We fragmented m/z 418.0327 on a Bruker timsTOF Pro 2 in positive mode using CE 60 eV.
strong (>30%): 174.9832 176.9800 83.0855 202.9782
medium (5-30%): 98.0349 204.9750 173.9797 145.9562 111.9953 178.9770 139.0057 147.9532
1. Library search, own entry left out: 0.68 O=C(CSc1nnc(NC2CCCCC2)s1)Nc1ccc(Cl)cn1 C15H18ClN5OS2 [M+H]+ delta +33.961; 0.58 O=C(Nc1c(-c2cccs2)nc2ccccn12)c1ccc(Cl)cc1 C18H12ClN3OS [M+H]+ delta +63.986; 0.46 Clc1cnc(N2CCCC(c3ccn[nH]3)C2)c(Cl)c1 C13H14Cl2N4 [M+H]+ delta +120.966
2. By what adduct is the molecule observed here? [M+H]+
3. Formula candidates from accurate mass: C15H17Cl2N5OS2 (+0.6 ppm), C12H15Cl2F2N5O3S (+3.2 ppm), C11H15ClF2N5O4PS (+3.7 ppm), C14H16Cl2F3N3O2S (-9.1 ppm); 259 CHNOPSFCl formulas within 10 ppm
4. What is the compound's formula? C15H17Cl2N5OS2
5. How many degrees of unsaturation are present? 9
6. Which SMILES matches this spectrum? O=C(CSc1nnc(NC2CCCCC2)s1)Nc1ncc(Cl)cc1Cl
